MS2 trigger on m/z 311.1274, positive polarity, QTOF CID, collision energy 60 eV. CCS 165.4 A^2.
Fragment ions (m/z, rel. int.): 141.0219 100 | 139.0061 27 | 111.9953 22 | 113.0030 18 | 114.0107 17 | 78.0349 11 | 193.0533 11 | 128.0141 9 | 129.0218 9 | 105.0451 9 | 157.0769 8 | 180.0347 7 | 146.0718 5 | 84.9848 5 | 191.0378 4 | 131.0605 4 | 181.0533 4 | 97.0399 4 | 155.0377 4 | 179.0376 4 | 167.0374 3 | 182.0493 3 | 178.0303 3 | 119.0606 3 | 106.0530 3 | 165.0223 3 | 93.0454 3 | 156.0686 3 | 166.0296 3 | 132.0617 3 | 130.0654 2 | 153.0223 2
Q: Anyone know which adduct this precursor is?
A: [M+H]+
Q: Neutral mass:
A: 310.1197
Q: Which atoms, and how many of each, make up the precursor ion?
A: C14H20ClN4O2+
Q: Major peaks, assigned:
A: 141.0219 C6H6ClN2+; 139.0061 C6H4ClN2+; 114.0107 C5H5ClN+; 111.9953 C5H3ClN+; 78.0349 C5H4N+
Q: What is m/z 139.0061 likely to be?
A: C6H4ClN2+
Q: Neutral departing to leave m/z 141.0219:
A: C8H14N2O2
Q: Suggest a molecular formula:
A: C14H19ClN4O2
Q: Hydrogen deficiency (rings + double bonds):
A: 7
Q: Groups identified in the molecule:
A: methoxy; aniline nitrogen; urea; pyridine; piperidine; aryl chloride
Q: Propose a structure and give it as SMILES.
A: COCCN1C(=O)NC2CN(c3ccncc3Cl)CCC21
